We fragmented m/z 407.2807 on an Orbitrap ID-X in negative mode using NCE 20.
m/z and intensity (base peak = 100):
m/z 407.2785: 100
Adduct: [M-H]-
Formula: C24H40O5
